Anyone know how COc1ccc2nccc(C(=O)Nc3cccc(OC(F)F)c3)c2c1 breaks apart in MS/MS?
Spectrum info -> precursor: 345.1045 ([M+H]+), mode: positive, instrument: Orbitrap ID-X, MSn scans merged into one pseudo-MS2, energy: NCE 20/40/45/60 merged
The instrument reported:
s (over 30%): 245.0708 / 159.0678 / 158.0600 / 130.0651 / 88.0307
m (5 to 30%): 277.0971 / 115.0417 / 89.0385
